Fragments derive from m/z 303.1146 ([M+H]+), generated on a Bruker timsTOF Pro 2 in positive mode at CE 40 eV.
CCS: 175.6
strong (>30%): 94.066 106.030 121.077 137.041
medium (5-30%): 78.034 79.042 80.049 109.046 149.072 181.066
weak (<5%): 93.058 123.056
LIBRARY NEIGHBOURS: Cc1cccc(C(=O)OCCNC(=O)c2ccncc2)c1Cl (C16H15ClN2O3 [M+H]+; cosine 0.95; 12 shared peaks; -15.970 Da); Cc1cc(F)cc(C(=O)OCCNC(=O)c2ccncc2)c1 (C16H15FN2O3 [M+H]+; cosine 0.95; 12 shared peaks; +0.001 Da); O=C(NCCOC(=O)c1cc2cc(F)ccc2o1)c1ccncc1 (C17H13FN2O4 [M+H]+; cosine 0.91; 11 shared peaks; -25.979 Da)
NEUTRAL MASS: 302.1067
FORMULA: C16H15FN2O3
DIAGNOSTIC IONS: 109.046 = fluorobenzyl
SMILES: C(=O)(OCCNC(=O)c1ccncc1)c1cccc(C)c1F
